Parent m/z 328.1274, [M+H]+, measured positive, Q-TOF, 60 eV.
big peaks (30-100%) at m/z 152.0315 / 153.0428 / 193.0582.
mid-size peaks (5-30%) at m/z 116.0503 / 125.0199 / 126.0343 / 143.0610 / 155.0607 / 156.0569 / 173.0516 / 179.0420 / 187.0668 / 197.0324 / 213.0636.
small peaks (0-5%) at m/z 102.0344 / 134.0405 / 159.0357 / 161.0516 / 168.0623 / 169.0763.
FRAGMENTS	213.0636 C10H8F3N2+; 187.0668 C11H8FN2+; 125.0199 C7H3F2+
FORMULA	C15H16F3N3O2
SMILES	CCOC(=O)N1CCN(c2ccc(C(F)(F)F)c(C#N)c2)CC1
